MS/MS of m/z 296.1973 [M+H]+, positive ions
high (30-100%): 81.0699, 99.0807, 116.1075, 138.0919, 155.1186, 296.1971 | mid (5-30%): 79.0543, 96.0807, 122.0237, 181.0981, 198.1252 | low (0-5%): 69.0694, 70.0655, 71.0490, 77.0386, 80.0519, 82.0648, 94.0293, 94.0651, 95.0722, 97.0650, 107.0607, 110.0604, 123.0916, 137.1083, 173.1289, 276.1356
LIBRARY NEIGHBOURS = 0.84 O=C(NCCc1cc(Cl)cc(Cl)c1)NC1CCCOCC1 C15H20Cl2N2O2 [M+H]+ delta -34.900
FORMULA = C15H25N3O3
PRECURSOR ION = C15H26N3O3+
GROUPS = urea
NAME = 3-[2-(3,5-dimethyl-1,2-oxazol-4-yl)propyl]-1-(oxepan-4-yl)urea
SMILES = Cc1noc(C)c1C(C)CNC(=O)NC1CCCOCC1
INSTRUMENT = Bruker timsTOF Pro 2
COLLISION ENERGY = 20/40/60 eV combined
CCS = 163.9
